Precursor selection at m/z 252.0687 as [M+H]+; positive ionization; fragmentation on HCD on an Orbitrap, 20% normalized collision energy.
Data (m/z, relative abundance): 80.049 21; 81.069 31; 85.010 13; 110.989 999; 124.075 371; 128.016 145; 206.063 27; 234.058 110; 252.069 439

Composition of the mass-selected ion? C12H14NO3S+. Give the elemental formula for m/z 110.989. C5H3OS+. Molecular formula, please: C12H13NO3S. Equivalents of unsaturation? 7. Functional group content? carboxylic acid, amide, pyrrolidine, thiophene. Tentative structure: OC(=O)C1CC2CCC1N2C(=O)c1ccsc1.
